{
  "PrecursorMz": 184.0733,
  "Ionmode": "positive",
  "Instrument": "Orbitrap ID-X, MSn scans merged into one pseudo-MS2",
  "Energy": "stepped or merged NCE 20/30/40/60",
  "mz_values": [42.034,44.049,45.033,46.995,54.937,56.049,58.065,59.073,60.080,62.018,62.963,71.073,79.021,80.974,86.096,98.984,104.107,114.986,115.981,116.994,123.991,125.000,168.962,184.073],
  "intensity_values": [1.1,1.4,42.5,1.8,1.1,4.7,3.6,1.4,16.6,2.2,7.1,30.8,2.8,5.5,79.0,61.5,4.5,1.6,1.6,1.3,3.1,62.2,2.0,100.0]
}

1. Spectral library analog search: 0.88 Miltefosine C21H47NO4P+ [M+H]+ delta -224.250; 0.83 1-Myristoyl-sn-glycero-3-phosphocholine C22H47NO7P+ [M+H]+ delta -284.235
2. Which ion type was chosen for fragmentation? [M]+
3. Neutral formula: C5H15NO4P+
4. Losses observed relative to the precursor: C3H9N (trimethylamine) to 125.000, H3O4P (phosphoric acid) to 86.096
5. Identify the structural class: Organonitrogen compounds
6. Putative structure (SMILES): C[N+](C)(C)CCOP(=O)(O)O
7. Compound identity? phosphocholine
8. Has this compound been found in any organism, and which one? Homo sapiens, Caenorhabditis elegans
